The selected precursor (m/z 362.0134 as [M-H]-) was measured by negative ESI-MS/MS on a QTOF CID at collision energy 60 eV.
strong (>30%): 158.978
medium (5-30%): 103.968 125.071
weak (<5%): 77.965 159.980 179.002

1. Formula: C13H15Cl2N3O3S
2. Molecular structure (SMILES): CC(C)(C)c1nc(NS(=O)(=O)Cc2ccc(Cl)cc2Cl)no1
